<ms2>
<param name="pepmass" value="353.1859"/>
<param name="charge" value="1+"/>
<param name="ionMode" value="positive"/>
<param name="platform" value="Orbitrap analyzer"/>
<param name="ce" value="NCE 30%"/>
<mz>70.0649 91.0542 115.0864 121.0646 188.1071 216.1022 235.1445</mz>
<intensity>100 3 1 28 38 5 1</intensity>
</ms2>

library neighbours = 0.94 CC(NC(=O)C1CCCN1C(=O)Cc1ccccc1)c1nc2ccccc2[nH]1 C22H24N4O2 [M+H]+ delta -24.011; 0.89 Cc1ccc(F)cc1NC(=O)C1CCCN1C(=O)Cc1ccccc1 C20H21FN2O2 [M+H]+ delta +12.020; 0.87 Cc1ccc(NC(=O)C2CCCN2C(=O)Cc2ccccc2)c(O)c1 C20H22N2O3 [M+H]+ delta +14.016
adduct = [M+H]+
neutral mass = 352.1787
formula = C21H24N2O3
fragments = 216.1022 C13H14NO2+, 188.1071 C12H14NO+, 121.0646 C8H9O+, 70.0649 C4H8N+
smiles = CC(NC(=O)C1CCCN1C(=O)Cc1ccccc1)c1cccc(O)c1
